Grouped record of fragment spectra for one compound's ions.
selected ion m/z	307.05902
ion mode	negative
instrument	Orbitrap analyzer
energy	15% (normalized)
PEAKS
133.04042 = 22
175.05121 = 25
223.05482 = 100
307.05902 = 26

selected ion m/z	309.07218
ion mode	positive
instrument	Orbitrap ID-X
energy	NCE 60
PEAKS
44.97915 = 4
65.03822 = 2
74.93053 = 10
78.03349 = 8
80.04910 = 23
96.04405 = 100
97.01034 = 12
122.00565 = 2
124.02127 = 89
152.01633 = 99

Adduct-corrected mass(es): 308.0663 from 307.05902 as [M-H]-, 308.0649 from 309.07218 as [M+H]+.
Formula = C14H16N2O2S2
Fragments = from the [M+H]+ precursor, 152.01633 C7H6NOS+, 124.02127 C6H6NS+, 97.01034 C5H5S+, 80.04910 C5H6N+, 78.03349 C5H4N+
Smiles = CSc1ncccc1C(=O)NCC(C)(O)c1cccs1
